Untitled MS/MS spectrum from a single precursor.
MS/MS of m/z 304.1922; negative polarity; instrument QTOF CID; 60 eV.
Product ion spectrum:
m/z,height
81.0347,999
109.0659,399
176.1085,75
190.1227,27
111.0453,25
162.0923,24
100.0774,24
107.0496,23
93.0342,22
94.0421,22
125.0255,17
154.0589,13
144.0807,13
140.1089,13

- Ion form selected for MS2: [M-H]-
- What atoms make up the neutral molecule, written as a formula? C18H27NO3
- 2D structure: C1CCC2(CC=CCC2)CN1C(=O)CC1(CC(=O)O)CCC1
- What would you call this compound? 2-[1-(2-{2-azaspiro[5.5]undec-8-en-2-yl}-2-oxoethyl)cyclobutyl]acetic acid
